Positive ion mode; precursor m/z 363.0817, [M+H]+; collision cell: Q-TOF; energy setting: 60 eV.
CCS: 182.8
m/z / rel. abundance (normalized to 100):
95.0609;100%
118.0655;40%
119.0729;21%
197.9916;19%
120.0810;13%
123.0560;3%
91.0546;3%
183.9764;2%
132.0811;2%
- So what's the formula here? C16H19BrN4O
- Functional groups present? amide; aniline nitrogen; benzene ring; piperazine; pyrazole; aryl bromide
- What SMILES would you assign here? Cc1cc(CC(=O)N2CCN(c3cccc(Br)c3)CC2)n[nH]1
- Name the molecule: 1-[4-(3-bromophenyl)piperazin-1-yl]-2-(5-methyl-1H-pyrazol-3-yl)ethan-1-one
